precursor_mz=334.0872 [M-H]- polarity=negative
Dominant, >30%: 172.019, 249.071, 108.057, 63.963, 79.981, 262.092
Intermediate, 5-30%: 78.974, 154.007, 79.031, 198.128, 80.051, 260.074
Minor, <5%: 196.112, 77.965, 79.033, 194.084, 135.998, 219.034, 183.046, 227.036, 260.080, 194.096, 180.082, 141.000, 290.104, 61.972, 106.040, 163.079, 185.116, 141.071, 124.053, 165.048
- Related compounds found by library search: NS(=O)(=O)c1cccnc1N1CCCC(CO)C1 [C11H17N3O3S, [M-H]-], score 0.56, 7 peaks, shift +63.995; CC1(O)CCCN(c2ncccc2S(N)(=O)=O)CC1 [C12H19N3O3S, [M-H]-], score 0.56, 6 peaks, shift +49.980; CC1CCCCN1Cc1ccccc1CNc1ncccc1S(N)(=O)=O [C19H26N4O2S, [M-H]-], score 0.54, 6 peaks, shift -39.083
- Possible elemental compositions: C15H23ClFNS2 (+0.1 ppm), C15H17N3O4S (+1.5 ppm), C14H20F2NO2PS (+7.3 ppm); 75 CHNOPSFCl formulas within 10 ppm
- Which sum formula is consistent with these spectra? C15H17N3O4S
- Candidate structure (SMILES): CC(C)c1ccc(C(=O)O)cc1S(=O)(=O)NCc1cccnn1
- MS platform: Bruker timsTOF Pro 2
- Which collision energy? 40 eV
- CCS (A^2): 172.2
